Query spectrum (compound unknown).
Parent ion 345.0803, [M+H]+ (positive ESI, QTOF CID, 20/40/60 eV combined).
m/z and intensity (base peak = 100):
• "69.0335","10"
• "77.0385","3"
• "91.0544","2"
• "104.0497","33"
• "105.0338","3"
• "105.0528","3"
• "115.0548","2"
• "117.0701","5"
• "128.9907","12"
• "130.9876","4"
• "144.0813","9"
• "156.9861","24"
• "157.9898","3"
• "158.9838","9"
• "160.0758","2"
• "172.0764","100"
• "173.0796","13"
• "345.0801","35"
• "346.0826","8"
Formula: C18H14ClFN2O2
Smiles: O=C(NCCc1coc(-c2ccccc2)n1)c1cccc(Cl)c1F
